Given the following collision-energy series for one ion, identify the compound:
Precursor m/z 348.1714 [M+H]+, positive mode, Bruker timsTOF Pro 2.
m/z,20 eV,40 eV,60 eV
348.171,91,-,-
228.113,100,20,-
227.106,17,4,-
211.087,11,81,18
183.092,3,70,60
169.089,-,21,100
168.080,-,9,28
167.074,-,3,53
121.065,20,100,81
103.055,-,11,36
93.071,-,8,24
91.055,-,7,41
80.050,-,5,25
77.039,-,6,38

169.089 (C12H11N+) becomes the base peak at high energy, while 228.113 (C13H14N3O+) holds that role at low energy.
Question: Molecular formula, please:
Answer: C21H21N3O2
Question: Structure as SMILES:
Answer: O=C(NC1CCCc2occc21)NC(c1ccccc1)c1ccncc1
Question: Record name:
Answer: 1-[phenyl(pyridin-4-yl)methyl]-3-(4,5,6,7-tetrahydro-1-benzofuran-4-yl)urea
